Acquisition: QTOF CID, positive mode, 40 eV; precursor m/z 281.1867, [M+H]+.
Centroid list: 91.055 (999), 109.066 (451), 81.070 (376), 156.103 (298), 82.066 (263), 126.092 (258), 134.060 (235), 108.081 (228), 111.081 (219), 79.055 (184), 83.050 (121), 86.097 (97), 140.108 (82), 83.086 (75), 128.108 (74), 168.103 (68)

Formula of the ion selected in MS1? C15H25N2O3+. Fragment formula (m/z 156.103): C8H14NO2+. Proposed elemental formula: C15H24N2O3. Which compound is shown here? 3,3-diethyl-1-[(7-oxoazepan-4-yl)methyl]pyrrolidine-2,5-dione. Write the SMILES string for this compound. CCC1(CC)CC(=O)N(CC2CCNC(=O)CC2)C1=O.
